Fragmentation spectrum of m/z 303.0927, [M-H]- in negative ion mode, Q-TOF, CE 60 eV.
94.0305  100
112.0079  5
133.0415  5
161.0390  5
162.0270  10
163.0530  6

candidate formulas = C14H16N4O2S (+1.9 ppm), C8H19Cl2FN6O (+6.0 ppm), C16H14F2N2O2 (-7.8 ppm); 51 CHNOPSFCl formulas within 10 ppm
formula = C14H16N4O2S
smiles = Cc1csc(N2CCN(C(=O)c3cc[nH]c(=O)c3)CC2)n1
name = 4-[4-(4-methyl-1,3-thiazol-2-yl)piperazine-1-carbonyl]-1,2-dihydropyridin-2-one
